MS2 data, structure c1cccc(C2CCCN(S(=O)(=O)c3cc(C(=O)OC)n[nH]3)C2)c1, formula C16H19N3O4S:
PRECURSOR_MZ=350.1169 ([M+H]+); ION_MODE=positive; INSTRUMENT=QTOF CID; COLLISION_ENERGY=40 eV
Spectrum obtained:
strong (>30%): 91.055 [C7H7+] 117.071 [C9H9+] 156.971 [C4HN2O3S+] 185.998 [C5H4N3O3S+]
medium (5-30%): 115.055 [C9H7+] 129.070 [C10H9+] 143.086 [C11H11+] 144.094 [C11H12+] 145.102 [C11H13+] 158.986 [C4H3N2O3S+] 173.998 [C4H4N3O3S+] 188.997 [C5H5N2O4S+]
weak (<5%): 105.070 [C8H9+] 132.082 [C9H10N+] 142.992 [C4H3N2O2S+] 174.981 [C4H3N2O4S+]
Collision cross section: 181.1
